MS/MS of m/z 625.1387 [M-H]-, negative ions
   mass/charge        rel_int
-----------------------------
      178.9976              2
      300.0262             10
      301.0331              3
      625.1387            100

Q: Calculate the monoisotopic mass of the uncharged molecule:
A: 626.1483
Q: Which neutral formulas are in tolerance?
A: C26H31ClN4O10S (+1.7 ppm), C34H25F6O3P (+2.3 ppm), C37H19FN8S (+3.6 ppm), C27H30O17 (-3.7 ppm), C16H26F4N10O10S (-4.9 ppm); 559 CHNOPSFCl formulas within 5 ppm
Q: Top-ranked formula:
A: C27H30O17
Q: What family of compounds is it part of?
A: Flavonoids / Flavonoid glycosides
Q: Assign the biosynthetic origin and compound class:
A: Shikimates and Phenylpropanoids > Flavonoids > Flavonols
Q: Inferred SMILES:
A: O=c1c(OC2OC(CO)C(O)C(O)C2OC2OC(CO)C(O)C(O)C2O)c(-c2ccc(O)c(O)c2)oc2cc(O)cc(O)c12
Q: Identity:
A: Baimaside
Q: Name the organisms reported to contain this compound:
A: Equisetum arvense, Warburgia stuhlmannii and others
Q: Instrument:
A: Orbitrap ID-X
Q: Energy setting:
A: NCE 20
